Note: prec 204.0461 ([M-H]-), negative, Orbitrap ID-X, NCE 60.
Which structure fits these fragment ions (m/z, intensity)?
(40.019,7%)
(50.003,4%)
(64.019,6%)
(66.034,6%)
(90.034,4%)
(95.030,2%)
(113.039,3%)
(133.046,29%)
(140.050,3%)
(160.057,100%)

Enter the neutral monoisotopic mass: 205.0539. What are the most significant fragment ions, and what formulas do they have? 160.057 C10H7FN-; 140.050 C10H6N-; 66.034 C4H4N-; 64.019 C4H2N-. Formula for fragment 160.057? C10H7FN-. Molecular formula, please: C11H8FNO2. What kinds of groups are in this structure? carboxylic acid; benzene ring; aryl fluoride. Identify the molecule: 4-(4-fluorophenyl)-1H-pyrrole-3-carboxylic acid. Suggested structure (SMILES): O=C(O)c1c[nH]cc1-c1ccc(F)cc1.
